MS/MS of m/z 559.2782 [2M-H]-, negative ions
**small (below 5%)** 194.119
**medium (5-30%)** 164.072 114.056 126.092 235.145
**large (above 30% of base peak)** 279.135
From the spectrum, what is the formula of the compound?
C14H20N2O4
Can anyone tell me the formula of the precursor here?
C28H39N4O8-
What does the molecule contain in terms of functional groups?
carboxylic acid, amide
What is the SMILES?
Cc1noc(C)c1CC(C)C(=O)N(CC(=O)O)C1CC1
Which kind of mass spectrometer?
Bruker timsTOF Pro 2
Collision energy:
40 eV
Collision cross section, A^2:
232.0
